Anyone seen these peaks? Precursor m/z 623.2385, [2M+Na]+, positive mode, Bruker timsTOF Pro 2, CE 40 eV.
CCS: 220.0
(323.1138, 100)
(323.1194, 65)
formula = C12H20N4O3S
rdbe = 5
